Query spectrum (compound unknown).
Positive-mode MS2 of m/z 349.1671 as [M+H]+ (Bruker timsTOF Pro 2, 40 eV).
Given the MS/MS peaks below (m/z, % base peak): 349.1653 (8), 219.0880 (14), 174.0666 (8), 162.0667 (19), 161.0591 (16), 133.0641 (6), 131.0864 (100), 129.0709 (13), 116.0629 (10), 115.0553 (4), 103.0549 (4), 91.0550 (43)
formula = C20H20N4O2
smiles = O=C(COc1cccc(-n2cncn2)c1)NC(c1ccccc1)C1CC1
